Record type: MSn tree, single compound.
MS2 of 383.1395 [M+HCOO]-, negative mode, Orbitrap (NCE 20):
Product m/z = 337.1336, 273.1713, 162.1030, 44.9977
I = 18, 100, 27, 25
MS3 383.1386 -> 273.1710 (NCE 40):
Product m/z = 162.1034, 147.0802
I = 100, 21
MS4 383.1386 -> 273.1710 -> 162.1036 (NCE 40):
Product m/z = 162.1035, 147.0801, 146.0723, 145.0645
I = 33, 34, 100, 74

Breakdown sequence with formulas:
C16H23N4O5S- -(CH2O4S)-> C15H21N4O- -(C6H9NO)-> C9H12N3-
Give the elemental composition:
C15H22N4O3S
Please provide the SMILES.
C1CCC(NC(=O)Nc2cc3c(cc2C)N(C)S(=O)(=O)N3C)C1
